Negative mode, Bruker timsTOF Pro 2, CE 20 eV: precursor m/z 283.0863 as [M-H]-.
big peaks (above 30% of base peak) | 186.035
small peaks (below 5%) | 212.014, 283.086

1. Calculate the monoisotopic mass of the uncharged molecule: 284.0943
2. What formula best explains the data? C11H16N4O3S
3. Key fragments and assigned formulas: 186.035 C6H8N3O2S-
4. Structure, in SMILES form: CNS(=O)(=O)c1ccc(NC(=O)NC2CCC2)nc1
5. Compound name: 3-cyclobutyl-1-[5-(methylsulfamoyl)pyridin-2-yl]urea
